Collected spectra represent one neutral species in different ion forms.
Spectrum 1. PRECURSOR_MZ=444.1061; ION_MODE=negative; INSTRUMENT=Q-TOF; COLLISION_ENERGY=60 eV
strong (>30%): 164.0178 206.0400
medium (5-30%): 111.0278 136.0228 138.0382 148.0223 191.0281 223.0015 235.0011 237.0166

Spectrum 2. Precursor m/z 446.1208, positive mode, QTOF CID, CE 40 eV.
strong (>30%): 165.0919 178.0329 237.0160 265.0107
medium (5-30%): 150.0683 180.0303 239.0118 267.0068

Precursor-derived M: 445.1134 from 444.1061 as [M-H]-, 445.1135 from 446.1208 as [M+H]+.
formula	C21H23N3O4S2
fragments	from the [M-H]- precursor, 237.0166 C10H9N2OS2-; 235.0011 C10H7N2OS2-; 223.0015 C9H7N2OS2-; 191.0281 C9H7N2OS-
smiles	COc1ccc(CCNC(=O)CSc2nc3sc4c(c3c(=O)[nH]2)CCC4)cc1OC
